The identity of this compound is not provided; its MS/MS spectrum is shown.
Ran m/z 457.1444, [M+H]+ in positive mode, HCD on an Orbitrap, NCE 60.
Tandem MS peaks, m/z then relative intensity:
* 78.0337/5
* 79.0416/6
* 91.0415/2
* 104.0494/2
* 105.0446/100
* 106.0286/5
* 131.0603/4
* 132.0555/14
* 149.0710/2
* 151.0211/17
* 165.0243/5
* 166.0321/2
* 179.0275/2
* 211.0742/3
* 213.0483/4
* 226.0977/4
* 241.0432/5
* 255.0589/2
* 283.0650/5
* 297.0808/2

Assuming [M+H]+, what neutral mass results? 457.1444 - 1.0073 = 456.1371 Da.
160 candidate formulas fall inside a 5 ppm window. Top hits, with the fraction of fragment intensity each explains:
C16H22ClFN10OS 0.0 ppm, 100%
C17H25F4N4O2PS -0.2 ppm, 96%
C15H22FN10O2PS +0.4 ppm, 100%
C18H19F3N6O5 +0.5 ppm, 96%
C24H20N6O2S +0.6 ppm, 100%
Candidate C24H20N6O2S preferred (+0.6 ppm, RDBE 18); candidates such as C16H22ClFN10OS achieve the same coverage only with more heteroatom kinds.
Sub-formulas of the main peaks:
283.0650 C14H11N4OS+, loss of C10H10N2O
131.0603 C8H7N2+, loss of C16H14N4O2S
79.0416 C5H5N+, loss of C19H16N5O2S
78.0337 C5H4N+, loss of C19H17N5O2S
Q: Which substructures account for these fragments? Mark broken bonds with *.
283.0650 *Sc1nnc(-c2ccncc2)n1-c1ccc(OC)cc1
79.0416 *c1ccncc1
78.0337 *c1ccncc1
Compound: JW74. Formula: C24H20N6O2S. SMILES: COc1ccc(-n2c(SCc3nc(-c4ccc(C)cc4)no3)nnc2-c2ccncc2)cc1.
